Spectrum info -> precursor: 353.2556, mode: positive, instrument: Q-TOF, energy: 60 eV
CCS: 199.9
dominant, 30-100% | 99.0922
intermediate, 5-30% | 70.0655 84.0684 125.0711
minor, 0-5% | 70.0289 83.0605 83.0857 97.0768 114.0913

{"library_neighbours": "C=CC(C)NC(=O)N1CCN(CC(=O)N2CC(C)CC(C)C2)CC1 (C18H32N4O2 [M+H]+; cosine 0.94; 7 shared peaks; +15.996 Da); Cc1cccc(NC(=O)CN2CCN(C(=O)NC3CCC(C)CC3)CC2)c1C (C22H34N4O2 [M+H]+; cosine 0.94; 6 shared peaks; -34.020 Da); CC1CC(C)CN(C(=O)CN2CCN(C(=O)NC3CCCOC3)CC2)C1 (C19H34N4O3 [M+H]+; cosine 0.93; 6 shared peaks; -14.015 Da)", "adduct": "[M+H]+", "formula": "C18H32N4O3", "fragments": "125.0711 C6H9N2O+, 99.0922 C5H11N2+, 84.0684 C4H8N2+, 83.0857 C6H11+, 70.0655 C4H8N+", "rdbe": "5", "smiles": "CC1CN(C(=O)CN2CCN(C(=O)NC3CCCCC3)CC2)CCO1", "name": "N-cyclohexyl-4-[2-(2-methylmorpholin-4-yl)-2-oxoethyl]piperazine-1-carboxamide"}
